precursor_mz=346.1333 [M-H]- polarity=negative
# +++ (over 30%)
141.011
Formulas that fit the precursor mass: C18H22ClN3O2 (+1.5 ppm), C11H24F2N3O5P (-4.6 ppm), C12H24ClF2N3O4 (-5.1 ppm), C13H22ClF4N3O (+5.3 ppm), C19H25NOS2 (+8.1 ppm); 63 CHNOPSFCl formulas within 10 ppm. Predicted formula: C18H22ClN3O2. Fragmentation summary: 141.011 C7H6ClO-. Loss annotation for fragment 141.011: C11H15N3O. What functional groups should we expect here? amide, benzene ring, pyrazole, aryl chloride. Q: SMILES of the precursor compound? Cc1cc(OCCCC(=O)Nc2c3c(nn2C)CCC3)ccc1Cl. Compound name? 4-(4-chloro-3-methylphenoxy)-N-{2-methyl-2H,4H,5H,6H-cyclopenta[c]pyrazol-3-yl}butanamide. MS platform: Bruker timsTOF Pro 2. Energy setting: 20/40/60 eV combined. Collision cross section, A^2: 186.7.
